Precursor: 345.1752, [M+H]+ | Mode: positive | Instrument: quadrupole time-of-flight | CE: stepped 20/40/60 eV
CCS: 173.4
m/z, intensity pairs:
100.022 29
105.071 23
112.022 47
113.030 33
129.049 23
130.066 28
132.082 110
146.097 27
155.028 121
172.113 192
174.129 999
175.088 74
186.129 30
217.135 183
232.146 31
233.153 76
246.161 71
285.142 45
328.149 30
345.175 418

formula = C18H24N4OS
groups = aniline nitrogen, urea, benzene ring, pyrrolidine, thiazole
smiles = Cc1ncsc1CNC(=O)NC(C)c1cccc(N2CCCC2)c1
